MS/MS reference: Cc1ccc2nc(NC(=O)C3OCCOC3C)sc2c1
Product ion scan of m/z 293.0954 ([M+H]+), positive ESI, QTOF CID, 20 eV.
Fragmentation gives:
101.0602 / 16%
165.0487 / 52%
191.0280 / 11%
203.0648 / 4%
221.0751 / 5%
265.1010 / 33%
293.0962 / 100%
Ion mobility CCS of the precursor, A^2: 167.3
